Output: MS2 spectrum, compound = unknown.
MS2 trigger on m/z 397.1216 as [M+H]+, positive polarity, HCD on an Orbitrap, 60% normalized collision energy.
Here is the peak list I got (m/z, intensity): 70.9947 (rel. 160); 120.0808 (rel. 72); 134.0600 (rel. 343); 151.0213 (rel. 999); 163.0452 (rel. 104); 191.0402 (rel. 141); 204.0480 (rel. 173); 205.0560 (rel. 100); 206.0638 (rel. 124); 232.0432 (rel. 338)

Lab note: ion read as [M+H]+, so M = 397.1216 - 1.0073 = 396.1143 Da.
A 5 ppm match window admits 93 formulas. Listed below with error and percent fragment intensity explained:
C21H20N2O4S -0.1 ppm, 100%
C14H20N8O2S2 -1.9 ppm, 100%
C16H21ClN6O2S +2.0 ppm, 100%
The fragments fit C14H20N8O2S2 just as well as C21H20N2O4S, but the true formula is C21H20N2O4S (-0.1 ppm, RDBE 13).
With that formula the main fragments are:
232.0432 C12H10NO2S+, loss of C9H11NO2
206.0638 C11H12NOS+, loss of C10H9NO3
204.0480 C11H10NOS+, loss of C10H11NO3
191.0402 C10H9NOS+, loss of C11H12NO3
134.0600 C8H8NO+, loss of C13H13NO3S
Our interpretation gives EiM08-12838 (C21H20N2O4S): COc1cccc(-c2nc(C)c(C(=O)NC(Cc3ccccc3)C(=O)O)s2)c1
FYI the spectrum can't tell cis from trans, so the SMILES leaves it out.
